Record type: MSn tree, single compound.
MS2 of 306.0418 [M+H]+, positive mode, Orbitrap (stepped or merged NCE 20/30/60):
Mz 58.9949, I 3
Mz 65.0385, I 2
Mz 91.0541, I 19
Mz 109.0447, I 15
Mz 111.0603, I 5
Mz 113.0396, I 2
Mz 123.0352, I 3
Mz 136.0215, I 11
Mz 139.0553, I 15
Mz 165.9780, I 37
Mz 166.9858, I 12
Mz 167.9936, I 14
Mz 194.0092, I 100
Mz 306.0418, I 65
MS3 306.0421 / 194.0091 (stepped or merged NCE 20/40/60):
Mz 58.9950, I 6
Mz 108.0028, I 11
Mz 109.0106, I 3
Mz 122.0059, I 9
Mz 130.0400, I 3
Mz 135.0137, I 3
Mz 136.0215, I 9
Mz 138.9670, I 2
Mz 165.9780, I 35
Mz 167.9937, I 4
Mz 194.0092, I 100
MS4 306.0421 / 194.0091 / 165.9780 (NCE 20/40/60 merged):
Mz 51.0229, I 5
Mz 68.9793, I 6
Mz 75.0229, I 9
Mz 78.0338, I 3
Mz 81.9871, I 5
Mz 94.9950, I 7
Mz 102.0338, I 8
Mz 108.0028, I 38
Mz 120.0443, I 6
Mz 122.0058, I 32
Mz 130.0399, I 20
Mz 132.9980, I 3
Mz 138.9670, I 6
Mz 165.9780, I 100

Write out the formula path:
C15H13FNOS2+, minus C6H5FO gives C9H8NS2+, minus C2H4 gives C7H4NS2+
Give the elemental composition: C15H12FNOS2. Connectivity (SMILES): Fc1ccccc1OCCSc1nc2ccccc2s1.
